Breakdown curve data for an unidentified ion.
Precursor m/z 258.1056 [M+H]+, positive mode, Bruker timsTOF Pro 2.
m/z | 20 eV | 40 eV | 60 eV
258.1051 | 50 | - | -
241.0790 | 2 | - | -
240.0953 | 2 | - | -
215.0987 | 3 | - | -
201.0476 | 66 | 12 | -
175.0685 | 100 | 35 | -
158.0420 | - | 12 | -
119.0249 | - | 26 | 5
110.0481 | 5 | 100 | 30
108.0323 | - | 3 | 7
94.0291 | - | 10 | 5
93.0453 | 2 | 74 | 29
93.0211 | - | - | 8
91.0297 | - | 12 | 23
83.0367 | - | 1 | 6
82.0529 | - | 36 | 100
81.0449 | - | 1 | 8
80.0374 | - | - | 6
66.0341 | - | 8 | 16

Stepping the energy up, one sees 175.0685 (C7H9F2N2O+) lose its lead to 82.0529 (C4H6N2+).
formula	C11H13F2N3O2
smiles	C=CCNC(=O)Nc1cccc(OCC(F)F)n1
